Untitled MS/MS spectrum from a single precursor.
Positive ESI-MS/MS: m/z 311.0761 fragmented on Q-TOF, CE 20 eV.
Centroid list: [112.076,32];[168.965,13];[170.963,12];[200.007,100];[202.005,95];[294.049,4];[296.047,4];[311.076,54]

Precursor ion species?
[M+H]+
Neutral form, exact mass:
310.0681
Composition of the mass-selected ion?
C14H20BrN2O+
Interpreted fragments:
200.007 C8H11BrN+; 168.965 C7H6Br+; 112.076 C6H10NO+
Give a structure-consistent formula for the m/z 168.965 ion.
C7H6Br+
Determine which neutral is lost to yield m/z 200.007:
C6H9NO
Candidate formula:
C14H19BrN2O
RDB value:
6
Functional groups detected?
amide, primary amine, benzene ring, aryl bromide
Which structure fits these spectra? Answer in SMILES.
CN(Cc1ccccc1Br)C(=O)C1CCC(N)C1
